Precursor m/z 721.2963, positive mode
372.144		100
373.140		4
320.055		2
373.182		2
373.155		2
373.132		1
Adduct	[2M+Na]+
Formula	C19H19N5O2
Precursor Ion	C38H38N10NaO4+
Smiles	O=C(Nc1ccnn1Cc1ccccn1)NC1c2ccccc2CC1O
Instrument	Bruker timsTOF Pro 2
Collision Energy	20 eV
Ccs	261.3
